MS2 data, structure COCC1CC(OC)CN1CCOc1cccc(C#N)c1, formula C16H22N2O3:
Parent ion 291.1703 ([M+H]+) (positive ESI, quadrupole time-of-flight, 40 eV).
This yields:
# mass/charge|intensity
80.0505|20
82.0662|17
86.0609|23
91.0551|16
100.0764|35
108.0817|100
110.0974|16
118.0659|27
126.0921|19
146.0606|41
227.1186|50
259.1444|25
CCS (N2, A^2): 172.4
